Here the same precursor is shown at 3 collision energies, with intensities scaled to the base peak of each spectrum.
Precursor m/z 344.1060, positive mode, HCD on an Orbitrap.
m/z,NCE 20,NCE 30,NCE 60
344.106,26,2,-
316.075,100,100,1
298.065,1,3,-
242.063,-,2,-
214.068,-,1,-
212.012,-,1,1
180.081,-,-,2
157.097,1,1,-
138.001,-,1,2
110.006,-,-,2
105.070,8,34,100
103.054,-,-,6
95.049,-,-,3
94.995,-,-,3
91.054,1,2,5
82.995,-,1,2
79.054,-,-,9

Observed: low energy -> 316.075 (C15H14N3O3S+) base peak; high energy -> 105.070 (C8H9+) base peak.
{"adduct": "[M+H]+", "fragments": "316.075 C15H14N3O3S+; 105.070 C8H9+", "formula": "C17H17N3O3S", "smiles": "CCOC(=O)c1sc(C)c2c(=O)n(CCc3ccccc3)nnc12", "name": "ethyl 5-methyl-4-oxo-3-(2-phenylethyl)-3,4-dihydrothieno[3,4-d][1,2,3]triazine-7-carboxylate"}
